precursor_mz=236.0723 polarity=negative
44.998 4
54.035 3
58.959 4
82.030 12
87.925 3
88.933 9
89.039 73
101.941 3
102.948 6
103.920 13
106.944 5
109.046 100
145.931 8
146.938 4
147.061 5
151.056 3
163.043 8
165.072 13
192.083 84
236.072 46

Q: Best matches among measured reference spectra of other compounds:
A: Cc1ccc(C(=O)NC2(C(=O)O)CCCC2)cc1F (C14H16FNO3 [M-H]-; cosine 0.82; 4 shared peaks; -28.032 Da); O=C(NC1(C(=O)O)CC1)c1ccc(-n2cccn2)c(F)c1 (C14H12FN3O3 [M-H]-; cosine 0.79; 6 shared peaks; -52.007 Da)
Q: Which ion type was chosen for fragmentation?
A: [M-H]-
Q: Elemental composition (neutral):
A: C12H12FNO3
Q: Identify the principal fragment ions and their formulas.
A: 192.083 C11H11FNO-, 109.046 C7H6F-, 89.039 C7H5-
Q: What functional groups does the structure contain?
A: carboxylic acid; amide; benzene ring; aryl fluoride
Q: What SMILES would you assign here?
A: Cc1cc(F)cc(C(=O)NC2(C(=O)O)CC2)c1
Q: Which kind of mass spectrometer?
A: Orbitrap ID-X, MSn scans merged into one pseudo-MS2
Q: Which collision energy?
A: stepped or merged NCE 20/30/40/60
